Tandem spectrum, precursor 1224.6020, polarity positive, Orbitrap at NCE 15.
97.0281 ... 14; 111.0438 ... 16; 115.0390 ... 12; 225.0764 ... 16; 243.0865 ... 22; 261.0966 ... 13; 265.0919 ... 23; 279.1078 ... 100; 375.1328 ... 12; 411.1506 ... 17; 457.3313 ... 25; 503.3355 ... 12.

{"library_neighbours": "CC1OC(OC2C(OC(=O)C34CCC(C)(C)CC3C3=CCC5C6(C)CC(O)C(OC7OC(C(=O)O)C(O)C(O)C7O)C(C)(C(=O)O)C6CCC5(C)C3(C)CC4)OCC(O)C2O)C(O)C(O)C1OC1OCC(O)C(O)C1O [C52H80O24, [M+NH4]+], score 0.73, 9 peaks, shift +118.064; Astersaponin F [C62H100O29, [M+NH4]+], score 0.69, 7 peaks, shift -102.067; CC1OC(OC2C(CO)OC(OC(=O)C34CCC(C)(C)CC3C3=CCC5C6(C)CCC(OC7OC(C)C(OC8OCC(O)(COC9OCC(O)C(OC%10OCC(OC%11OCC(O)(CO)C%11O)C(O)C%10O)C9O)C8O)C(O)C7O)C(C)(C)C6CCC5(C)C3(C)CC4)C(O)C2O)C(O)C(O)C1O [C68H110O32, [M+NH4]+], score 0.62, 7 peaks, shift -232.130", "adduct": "[M+NH4]+", "formula": "C57H90O27", "class": "Lipids and lipid-like molecules > Prenol lipids > Terpene glycosides", "smiles": "CC1OC(OC2C(OC(=O)C34CCC(C)(C)CC3C3=CCC5C6(C)CC(O)C(OC7OC(CO)C(O)C(O)C7OC7OCC(O)C(O)C7O)C(C)(C(=O)O)C6CCC5(C)C3(C)CC4)OCC(O)C2O)C(O)C(O)C1OC1OCC(O)C(O)C1O"}
